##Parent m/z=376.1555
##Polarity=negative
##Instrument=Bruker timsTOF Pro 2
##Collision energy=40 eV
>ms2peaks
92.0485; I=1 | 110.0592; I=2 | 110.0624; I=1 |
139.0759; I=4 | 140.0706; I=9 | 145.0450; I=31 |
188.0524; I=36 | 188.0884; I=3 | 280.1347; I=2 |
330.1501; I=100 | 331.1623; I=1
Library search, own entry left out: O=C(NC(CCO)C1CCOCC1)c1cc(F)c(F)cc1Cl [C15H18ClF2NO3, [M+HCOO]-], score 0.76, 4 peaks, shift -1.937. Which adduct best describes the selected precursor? [M+HCOO]-. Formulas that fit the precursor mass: C19H22FNO3 (-3.2 ppm), C12H28ClFN3O2P (-5.7 ppm), C16H26ClNO4 (+6.8 ppm); 44 CHNOPSFCl formulas within 10 ppm. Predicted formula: C19H22FNO3. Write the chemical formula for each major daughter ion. 330.1501 C19H21FNO3-, 188.0524 C11H7FNO-, 145.0450 C10H6F-. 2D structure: N(C(=O)c1ccc(F)c2ccccc12)C(CCO)C1CCOCC1.
